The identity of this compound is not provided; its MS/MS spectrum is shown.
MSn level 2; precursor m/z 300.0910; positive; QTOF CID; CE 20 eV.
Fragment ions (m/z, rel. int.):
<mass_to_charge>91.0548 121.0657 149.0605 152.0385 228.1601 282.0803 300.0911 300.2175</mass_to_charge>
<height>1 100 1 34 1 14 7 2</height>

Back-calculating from [M+H]+, 300.0910 - 1.0073 yields a neutral mass of 299.0837 Da.
35 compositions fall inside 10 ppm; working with C13H17NO5S (+3.3 ppm; RDBE 6).
My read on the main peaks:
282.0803 C13H16NO4S+, loss of water (H2O)
152.0385 C4H10NO3S+, loss of C9H8O2
121.0657 C8H9O+, loss of C5H9NO4S
Fragments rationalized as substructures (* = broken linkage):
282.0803 *C1CS(=O)(=O)CC1NC(=O)Cc1cccc(OC)c1
152.0385 *NC1CS(=O)(=O)CC1O
121.0657 *Cc1cccc(OC)c1
Conclusion: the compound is COc1cccc(CC(=O)NC2CS(=O)(=O)CC2O)c1, formula C13H17NO5S.
